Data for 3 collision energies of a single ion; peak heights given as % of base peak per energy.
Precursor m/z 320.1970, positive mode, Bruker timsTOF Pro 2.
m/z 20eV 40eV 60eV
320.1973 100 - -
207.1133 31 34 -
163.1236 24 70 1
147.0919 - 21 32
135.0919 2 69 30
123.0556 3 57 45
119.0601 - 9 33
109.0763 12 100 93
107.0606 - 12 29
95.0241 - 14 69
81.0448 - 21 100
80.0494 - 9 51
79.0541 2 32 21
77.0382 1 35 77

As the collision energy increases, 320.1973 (C17H26N3O3+) gives way to 81.0448 (C4H5N2+) as the dominant ion.
1. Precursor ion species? [M+H]+
2. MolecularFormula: C17H25N3O3
3. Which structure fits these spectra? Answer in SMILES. CCn1cc(C2OCCCC2C(=O)N2CC(O)(C3CC3)C2)cn1
4. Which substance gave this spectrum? 3-cyclopropyl-1-[(2R,3R)-2-(1-ethyl-1H-pyrazol-4-yl)oxane-3-carbonyl]azetidin-3-ol
